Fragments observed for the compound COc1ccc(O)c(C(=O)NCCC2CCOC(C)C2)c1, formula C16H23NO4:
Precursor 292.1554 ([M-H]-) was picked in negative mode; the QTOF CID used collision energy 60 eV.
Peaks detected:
30-100%:
108.0214 [C6H4O2-], 109.0294 [C6H5O2-], 121.0293 [C7H5O2-]
5-30%:
79.0189 [C5H3O-], 81.0343 [C5H5O-], 163.0305, 164.0354 [C8H6NO3-]
0-5%:
118.0309 [C7H4NO-]
